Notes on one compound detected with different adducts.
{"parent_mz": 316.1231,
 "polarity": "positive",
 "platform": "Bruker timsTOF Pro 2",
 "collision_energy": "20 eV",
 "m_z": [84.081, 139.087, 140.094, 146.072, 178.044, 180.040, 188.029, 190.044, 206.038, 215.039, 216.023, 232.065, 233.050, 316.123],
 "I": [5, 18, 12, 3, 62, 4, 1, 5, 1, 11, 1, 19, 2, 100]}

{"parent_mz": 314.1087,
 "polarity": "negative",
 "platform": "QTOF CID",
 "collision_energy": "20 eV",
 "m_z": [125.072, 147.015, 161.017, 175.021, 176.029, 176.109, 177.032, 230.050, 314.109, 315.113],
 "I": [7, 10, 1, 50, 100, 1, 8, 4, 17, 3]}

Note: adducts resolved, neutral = 315.1158 from 316.1231 as [M+H]+; 315.1160 from 314.1087 as [M-H]-.
{"formula": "C15H17N5OS", "fragments": "from the [M-H]- precursor, 230.050 C10H8N5S-; 176.029 C8H6N3S-; 125.072 C6H9N2O-", "smiles": "CC(C)Cc1nc(CSc2nnc(-c3ccccc3)[nH]2)no1"}
